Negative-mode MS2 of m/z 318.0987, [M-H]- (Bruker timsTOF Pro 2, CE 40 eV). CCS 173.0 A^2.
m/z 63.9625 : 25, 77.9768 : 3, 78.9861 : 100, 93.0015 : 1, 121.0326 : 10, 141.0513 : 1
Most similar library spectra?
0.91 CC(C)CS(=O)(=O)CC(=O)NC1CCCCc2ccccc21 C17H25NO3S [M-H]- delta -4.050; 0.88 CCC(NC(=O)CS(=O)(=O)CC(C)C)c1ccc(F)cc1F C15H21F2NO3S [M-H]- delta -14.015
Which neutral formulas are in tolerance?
C16H17NO6 (+1.2 ppm), C14H19F2NO3S (+1.9 ppm), C17H18FNO2S (+5.5 ppm); 55 CHNOPSFCl formulas within 10 ppm
Elemental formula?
C14H19F2NO3S
What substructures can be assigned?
amide; sulfone; benzene ring; aryl fluoride
SMILES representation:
CCCS(=O)(=O)CC(=O)NCC(C)c1ccc(F)c(F)c1
